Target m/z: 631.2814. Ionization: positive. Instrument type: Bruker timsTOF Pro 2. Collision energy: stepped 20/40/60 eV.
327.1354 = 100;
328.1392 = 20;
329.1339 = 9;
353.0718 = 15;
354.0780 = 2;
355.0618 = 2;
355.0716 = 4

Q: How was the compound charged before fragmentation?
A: [2M+Na]+
Q: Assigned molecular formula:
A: C13H24N2O4S
